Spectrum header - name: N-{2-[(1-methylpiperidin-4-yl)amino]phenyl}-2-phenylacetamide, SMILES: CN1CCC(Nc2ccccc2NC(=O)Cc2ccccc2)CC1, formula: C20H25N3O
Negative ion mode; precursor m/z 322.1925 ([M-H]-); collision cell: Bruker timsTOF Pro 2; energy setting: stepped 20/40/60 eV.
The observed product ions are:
TALL [above 30% of base peak]: 107.062, 117.035, 204.151, 230.129, 322.192 | MEDIUM [5-30%]: 91.055, 133.040 | SHORT [below 5%]: 106.053, 131.060
